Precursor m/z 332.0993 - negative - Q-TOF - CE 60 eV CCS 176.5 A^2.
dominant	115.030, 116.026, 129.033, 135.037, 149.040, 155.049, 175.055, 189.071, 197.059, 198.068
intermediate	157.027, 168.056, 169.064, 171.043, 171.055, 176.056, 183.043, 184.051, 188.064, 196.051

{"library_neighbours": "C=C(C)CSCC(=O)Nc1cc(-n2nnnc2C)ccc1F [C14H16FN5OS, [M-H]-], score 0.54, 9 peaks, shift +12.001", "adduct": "[M-H]-", "formula": "C15H16FN5OS", "rdbe": "10", "groups": "amide, thioether, benzene ring, aryl fluoride", "smiles": "C=CCSCC(=O)Nc1cc(-n2nnnc2C2CC2)ccc1F"}
